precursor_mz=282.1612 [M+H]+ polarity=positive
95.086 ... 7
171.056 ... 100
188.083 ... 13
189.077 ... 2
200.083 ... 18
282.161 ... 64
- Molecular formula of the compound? C17H19N3O
- Main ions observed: 200.083 C11H10N3O+, 188.083 C10H10N3O+, 171.056 C10H7N2O+, 95.086 C7H11+
- What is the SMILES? O=C(c1ccn(-c2ccccc2)n1)N1CCCC12CCC2
- Instrument: Bruker timsTOF Pro 2
- Which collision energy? 20 eV
